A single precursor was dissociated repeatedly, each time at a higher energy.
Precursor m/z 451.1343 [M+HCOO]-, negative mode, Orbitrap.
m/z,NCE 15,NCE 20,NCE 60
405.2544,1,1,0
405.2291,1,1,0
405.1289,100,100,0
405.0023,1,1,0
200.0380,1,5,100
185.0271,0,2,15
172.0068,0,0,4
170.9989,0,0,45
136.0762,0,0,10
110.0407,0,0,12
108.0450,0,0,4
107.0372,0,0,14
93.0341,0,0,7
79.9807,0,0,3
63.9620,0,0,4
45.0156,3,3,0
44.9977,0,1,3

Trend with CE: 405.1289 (C20H22FN2O4S-) dominant early, 200.0380 (C8H10NO3S-) dominant late.
fragments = 405.1289 C20H22FN2O4S-; 200.0380 C8H10NO3S-; 185.0271 C8H9O3S-; 170.9989 C6H5NO3S-; 110.0407 C6H5FN-; 107.0372 C6H5NO-
formula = C20H23FN2O4S
smiles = S(=O)(=O)(c1cccc(OCC)c1)N1CCC(C(=O)Nc2ccc(F)cc2)CC1
